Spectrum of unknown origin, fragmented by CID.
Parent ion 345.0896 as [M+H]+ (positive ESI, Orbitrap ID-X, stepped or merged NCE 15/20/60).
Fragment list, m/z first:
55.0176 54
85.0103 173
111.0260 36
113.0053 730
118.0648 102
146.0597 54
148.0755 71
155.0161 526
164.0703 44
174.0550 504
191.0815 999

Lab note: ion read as [M+H]+, so M = 345.0896 - 1.0073 = 344.0823 Da.
Within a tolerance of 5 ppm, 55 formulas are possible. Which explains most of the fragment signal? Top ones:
C12H17ClN6O2S +0.3 ppm, 100%
C11H17N6O3PS +0.8 ppm, 100%
C17H16N2O4S -2.2 ppm, 100%
C10H13FN8O3S +2.3 ppm, 100%
Coverage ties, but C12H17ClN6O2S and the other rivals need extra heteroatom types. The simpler C17H16N2O4S is right (-2.2 ppm; RDBE 11).
Going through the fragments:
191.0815 C10H11N2O2+, loss of C7H6O2S
174.0550 C10H8NO2+, loss of C7H9NO2S
155.0161 C7H7O2S+, loss of C10H10N2O2
148.0755 C9H10NO+, loss of C8H7NO3S
146.0597 C9H8NO+, loss of C8H9NO3S
118.0648 C8H8N+, loss of C9H9NO4S
85.0103 C4H5S+, loss of C13H12N2O4
Substructures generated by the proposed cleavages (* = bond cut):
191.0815 *NC(=O)c1ccc2c(c1)CCC(=O)N2
174.0550 *C(=O)c1ccc2c(c1)CCC(=O)N2
155.0161 *C(CC(=O)O)c1cccs1
148.0755 *c1ccc2c(c1)CCC(=O)N2
These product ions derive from O=C(O)CC(NC(=O)c1ccc2c(c1)CCC(=O)N2)c1cccs1, molecular formula C17H16N2O4S.
